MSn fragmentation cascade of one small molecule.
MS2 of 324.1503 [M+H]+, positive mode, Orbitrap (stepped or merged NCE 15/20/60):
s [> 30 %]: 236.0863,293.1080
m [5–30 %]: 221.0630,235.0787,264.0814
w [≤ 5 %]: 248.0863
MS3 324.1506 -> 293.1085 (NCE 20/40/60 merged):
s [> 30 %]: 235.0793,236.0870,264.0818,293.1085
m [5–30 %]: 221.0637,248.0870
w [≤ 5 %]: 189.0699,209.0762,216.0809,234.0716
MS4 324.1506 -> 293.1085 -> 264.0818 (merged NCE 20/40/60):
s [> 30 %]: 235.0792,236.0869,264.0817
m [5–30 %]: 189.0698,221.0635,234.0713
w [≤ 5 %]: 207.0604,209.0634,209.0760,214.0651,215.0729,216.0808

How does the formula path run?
C19H19FN3O+ -(CH5N)-> C18H14FN2O+ -(CH3N)-> C17H11FNO+
{"formula": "C19H18FN3O", "name": "Rucaparib", "smiles": "CNCc1ccc(-c2[nH]c3cc(F)cc4c3c2CCNC4=O)cc1"}
